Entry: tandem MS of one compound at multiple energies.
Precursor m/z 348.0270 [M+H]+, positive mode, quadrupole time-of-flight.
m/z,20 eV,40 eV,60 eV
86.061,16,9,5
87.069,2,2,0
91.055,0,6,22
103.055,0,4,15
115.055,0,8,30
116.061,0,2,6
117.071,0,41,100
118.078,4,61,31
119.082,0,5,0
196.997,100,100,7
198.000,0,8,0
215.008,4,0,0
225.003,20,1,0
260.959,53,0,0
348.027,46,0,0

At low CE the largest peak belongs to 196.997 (C9H10Br+); by high CE, 117.071 (C9H9+) is largest.
Fragments: 260.959 C9H10BrO2S+; 196.997 C9H10Br+; 118.078 C9H10+; 117.071 C9H9+; 115.055 C9H7+; 86.061 C4H8NO+
Formula: C13H18BrNO3S
Smiles: Cc1cc(C)c(S(=O)(=O)N2CCOCC2)c(C)c1Br
Name: 4-(3-bromo-2,4,6-trimethylbenzenesulfonyl)morpholine
